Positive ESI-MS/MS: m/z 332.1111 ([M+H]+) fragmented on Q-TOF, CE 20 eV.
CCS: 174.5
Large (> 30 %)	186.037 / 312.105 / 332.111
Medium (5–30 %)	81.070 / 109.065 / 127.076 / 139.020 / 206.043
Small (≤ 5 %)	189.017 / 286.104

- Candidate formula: C15H16F3NO4
- Parent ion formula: C15H17F3NO4+
- Main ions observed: 312.105 C15H16F2NO4+; 286.104 C14H15F3NO2+; 206.043 C8H7F3NO2+; 127.076 C7H11O2+; 109.065 C7H9O+; 81.070 C6H9+
- Loss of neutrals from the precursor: FH (hydrogen fluoride) to 312.105; CH2O2 (formic acid (or H2O + CO)) to 286.104
- Please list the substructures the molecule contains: carboxylic acid; amide; benzene ring; aryl fluoride
- Proposed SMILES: O=C(NC1CCC(C(=O)O)CC1)c1ccc(F)cc1OC(F)F
